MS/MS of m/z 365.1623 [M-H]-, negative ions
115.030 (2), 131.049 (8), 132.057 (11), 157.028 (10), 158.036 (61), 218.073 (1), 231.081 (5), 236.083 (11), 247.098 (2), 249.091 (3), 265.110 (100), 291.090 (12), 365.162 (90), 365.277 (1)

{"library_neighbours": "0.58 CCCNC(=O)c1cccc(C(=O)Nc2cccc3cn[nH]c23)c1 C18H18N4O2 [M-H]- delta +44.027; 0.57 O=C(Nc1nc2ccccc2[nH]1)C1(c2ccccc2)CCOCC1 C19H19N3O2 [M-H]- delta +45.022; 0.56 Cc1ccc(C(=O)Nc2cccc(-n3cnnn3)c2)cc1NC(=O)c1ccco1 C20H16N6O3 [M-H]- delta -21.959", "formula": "C20H22N4O3", "precursor_ion": "C20H21N4O3-", "smiles": "CC(C)(C)OC(=O)NCc1ccc(C(=O)Nc2cccc3cn[nH]c23)cc1", "instrument": "Bruker timsTOF Pro 2", "collision_energy": "stepped 20/40/60 eV", "ccs": "203.7"}
